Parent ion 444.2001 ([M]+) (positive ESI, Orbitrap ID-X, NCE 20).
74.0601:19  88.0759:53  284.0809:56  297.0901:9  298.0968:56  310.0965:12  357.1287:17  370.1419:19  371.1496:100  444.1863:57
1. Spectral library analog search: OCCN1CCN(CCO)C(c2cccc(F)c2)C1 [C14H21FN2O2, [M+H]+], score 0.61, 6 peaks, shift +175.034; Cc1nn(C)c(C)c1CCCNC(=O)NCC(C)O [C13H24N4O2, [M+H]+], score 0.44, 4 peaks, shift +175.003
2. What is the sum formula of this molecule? C22H28N4O6
3. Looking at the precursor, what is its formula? C22H28N4O6+
4. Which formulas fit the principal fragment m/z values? 371.1496 C22H19N4O2+, 88.0759 C4H10NO+, 74.0601 C3H8NO+
5. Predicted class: Anthracenes / Anthraquinones
6. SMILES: O=C1c2c(O)ccc(O)c2C(=O)c2c(NCCNCCO)ccc(NCCNCCO)c21
7. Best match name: mitoxantrone
